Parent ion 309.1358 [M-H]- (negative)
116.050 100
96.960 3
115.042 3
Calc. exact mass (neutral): 310.1430. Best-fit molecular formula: C17H18N4O2. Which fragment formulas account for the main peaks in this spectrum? 116.050 C8H6N-, 115.042 C8H5N-. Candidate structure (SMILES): O=C(Nc1cnn(CC2CCCO2)c1)c1ccc2[nH]ccc2c1. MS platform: Orbitrap ID-X. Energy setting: NCE 60.
